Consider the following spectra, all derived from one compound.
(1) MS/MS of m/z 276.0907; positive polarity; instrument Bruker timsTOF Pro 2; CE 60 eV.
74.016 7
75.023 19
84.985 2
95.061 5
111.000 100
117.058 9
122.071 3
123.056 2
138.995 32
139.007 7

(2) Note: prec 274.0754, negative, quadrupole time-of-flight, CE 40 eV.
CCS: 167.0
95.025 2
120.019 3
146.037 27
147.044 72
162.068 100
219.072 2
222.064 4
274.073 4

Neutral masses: 275.0834 from 276.0907 as [M+H]+; 275.0827 from 274.0754 as [M-H]-.
State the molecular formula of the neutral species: C14H14ClN3O
Which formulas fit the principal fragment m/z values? from the [M+H]+ precursor, 138.995 C7H4ClO+, 111.000 C6H4Cl+, 75.023 C6H3+, 74.016 C6H2+
Elucidated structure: c1ccc(C(=O)Nc2cnc(C(C)C)nc2)c(Cl)c1
